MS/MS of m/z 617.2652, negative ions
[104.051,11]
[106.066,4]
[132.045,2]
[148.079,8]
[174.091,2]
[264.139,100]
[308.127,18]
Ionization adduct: [2M-H]-. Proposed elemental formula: C19H19NO3. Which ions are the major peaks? 308.127 C19H18NO3-; 264.139 C18H18NO-; 104.051 C7H6N-. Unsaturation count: 11. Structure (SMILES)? O=C(CC1CCc2ccccc21)NCc1cccc(C(=O)O)c1. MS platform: Bruker timsTOF Pro 2. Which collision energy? 60 eV. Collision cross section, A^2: 246.2.
